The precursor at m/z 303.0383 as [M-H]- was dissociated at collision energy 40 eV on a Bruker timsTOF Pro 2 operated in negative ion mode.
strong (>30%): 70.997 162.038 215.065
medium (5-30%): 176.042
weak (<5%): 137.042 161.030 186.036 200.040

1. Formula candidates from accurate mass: C13H12N4OS2 (+1.1 ppm), C10H5FN8O3 (-4.2 ppm), C9H13Cl2F3N4 (-4.5 ppm); 74 CHNOPSFCl formulas within 10 ppm
2. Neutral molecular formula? C13H12N4OS2
3. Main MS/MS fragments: 176.042 C9H8N2S-, 162.038 C9H8NS-
4. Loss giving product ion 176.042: C4H3N2OS
5. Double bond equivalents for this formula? 10
6. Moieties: amide; benzene ring; thiazole
7. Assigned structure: Cc1cc(C)c2nc(NC(=O)c3snnc3C)sc2c1
